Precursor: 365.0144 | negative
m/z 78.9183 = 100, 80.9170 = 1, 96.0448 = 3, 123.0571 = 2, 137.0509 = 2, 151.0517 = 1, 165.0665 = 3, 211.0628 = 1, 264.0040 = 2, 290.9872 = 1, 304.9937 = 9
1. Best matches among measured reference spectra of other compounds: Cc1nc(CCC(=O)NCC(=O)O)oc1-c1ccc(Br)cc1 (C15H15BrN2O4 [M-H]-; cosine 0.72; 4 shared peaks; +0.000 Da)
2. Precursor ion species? [M-H]-
3. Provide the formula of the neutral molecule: C15H15BrN2O4
4. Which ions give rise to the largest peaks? 304.9937 C13H10BrN2O2-; 78.9183 Br-
5. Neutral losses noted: C2H4O2 (acetic acid) to 304.9937
6. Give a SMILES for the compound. Cc1noc(C)c1C(=O)N(CC(=O)O)Cc1cccc(Br)c1
7. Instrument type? Bruker timsTOF Pro 2
8. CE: 40 eV
9. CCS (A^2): 177.2
